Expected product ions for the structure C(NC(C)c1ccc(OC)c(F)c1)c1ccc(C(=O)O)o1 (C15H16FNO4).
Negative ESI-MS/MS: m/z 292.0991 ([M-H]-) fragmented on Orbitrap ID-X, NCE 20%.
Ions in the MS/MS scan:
# MZ	norm. int. (%)	ion
41.0028	3
81.0341	10	C5H5O-
95.0372	2	C5H5NO-
123.0610	5	C8H8F-
136.0562	33	C8H7FN-
137.0403	2	C8H6FO-
153.0716	2	C9H10FO-
166.0668	12
206.0616	2
216.0824	8	C13H11FNO-
218.0618	2	C12H9FNO2-
228.1025	4	C14H14NO2-
248.1086	100	C14H15FNO2-
292.0987	6	C15H15FNO4-
